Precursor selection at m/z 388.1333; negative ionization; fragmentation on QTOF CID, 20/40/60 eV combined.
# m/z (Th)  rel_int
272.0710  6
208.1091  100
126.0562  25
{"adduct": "[M-H]-", "candidate_formulas": "C19H23N3O4S (-0.9 ppm), C13H22F3N3O7 (-1.0 ppm), C12H26ClFN5O4P (+2.8 ppm), C17H28NO5PS (-5.2 ppm); 112 CHNOPSFCl formulas within 10 ppm", "formula": "C19H23N3O4S", "fragments": "272.0710 C10H14N3O4S-, 208.1091 C10H14N3O2-", "smiles": "C(NS(=O)(=O)C1Cc2ccccc2C1)C1CCC(c2nc(C3CC3)no2)O1"}
